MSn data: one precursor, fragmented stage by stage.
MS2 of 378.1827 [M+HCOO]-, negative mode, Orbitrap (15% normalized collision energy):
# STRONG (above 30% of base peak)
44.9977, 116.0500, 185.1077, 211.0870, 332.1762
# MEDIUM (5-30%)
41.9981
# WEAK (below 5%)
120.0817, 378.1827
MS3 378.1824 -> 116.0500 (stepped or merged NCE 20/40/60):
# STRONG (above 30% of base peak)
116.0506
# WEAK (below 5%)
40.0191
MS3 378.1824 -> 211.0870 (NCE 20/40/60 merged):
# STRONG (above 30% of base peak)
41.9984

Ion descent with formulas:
C22H24N3O3- -(C14H18N2O3)-> C8H6N-
C22H24N3O3- -(C9H13NO2)-> C13H11N2O-
- State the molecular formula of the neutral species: C21H23N3O
- Resolved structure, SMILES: CCc1ccc(NC(=O)N2CCCC2C(C#N)c2ccccc2)cc1
